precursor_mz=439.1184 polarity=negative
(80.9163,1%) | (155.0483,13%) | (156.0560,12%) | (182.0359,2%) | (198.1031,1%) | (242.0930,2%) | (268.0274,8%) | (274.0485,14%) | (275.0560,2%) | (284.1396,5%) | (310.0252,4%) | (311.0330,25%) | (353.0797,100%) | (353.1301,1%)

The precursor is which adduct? [M-H]-. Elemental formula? C22H21ClN4O4. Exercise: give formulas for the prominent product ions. 353.0797 C18H14ClN4O2-; 311.0330 C15H8ClN4O2-; 156.0560 C9H6N3-. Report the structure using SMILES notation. c1cc(-c2noc(-c3cnc(OC(C)C)c(Cl)c3)n2)c2ccn(CCCC(=O)O)c2c1. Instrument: Orbitrap ID-X. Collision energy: 30% (normalized).
